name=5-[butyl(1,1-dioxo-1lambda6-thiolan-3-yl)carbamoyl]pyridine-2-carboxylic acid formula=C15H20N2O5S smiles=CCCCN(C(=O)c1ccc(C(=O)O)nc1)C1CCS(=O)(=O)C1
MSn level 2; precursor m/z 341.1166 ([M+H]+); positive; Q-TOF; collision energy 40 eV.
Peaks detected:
strong (>30%): 162.0225
medium (5-30%): 78.0344 106.0293 119.0167 122.0248 150.0190
weak (<5%): 218.0858 295.1126
